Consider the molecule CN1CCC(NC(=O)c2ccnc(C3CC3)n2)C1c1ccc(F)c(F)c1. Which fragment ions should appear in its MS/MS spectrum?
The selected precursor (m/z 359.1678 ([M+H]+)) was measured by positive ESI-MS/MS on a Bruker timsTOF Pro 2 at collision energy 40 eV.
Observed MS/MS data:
moderate, 5-30%: 135.0924,153.0512,165.0518,182.0783,194.0784,298.1163
intense, 30-100%: 119.0610,196.0941
Ion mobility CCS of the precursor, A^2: 191.3
